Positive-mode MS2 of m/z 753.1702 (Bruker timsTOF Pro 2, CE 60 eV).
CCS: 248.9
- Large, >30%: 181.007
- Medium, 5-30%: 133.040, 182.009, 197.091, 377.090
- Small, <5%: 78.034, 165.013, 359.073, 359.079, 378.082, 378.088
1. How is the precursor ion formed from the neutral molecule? [2M+H]+
2. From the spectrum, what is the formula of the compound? C14H15F3N4O3S
3. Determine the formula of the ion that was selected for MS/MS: C28H31F6N8O6S2+
4. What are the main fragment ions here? 78.034 C5H4N+
5. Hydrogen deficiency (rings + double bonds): 8
6. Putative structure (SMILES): O=C1C(NS(=O)(=O)c2c[nH]c3ncccc23)CCCN1CC(F)(F)F
